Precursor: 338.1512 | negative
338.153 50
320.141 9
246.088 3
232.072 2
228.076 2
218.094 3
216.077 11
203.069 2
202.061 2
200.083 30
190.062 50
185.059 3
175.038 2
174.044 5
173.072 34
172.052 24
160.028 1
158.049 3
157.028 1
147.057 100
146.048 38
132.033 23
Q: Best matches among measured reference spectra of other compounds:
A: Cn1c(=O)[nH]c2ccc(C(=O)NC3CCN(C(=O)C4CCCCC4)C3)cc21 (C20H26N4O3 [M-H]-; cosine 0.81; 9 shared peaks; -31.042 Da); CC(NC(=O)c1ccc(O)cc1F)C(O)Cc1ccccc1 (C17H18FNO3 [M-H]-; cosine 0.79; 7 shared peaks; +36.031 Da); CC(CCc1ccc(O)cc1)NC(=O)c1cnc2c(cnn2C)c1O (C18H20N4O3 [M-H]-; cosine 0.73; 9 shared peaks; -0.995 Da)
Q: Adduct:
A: [M-H]-
Q: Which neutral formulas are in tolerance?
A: C19H21N3O3 (+0.5 ppm), C12H21N9OS (-1.5 ppm), C13H27Cl2N5O (-2.3 ppm), C9H22ClF4N7 (+6.9 ppm); 45 CHNOPSFCl formulas within 10 ppm
Q: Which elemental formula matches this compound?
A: C19H21N3O3
Q: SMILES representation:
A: CC(NC(=O)c1ccc2[nH]c(=O)n(C)c2c1)C(O)Cc1ccccc1
Q: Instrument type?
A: Bruker timsTOF Pro 2
Q: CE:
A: 40 eV
Q: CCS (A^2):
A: 191.5
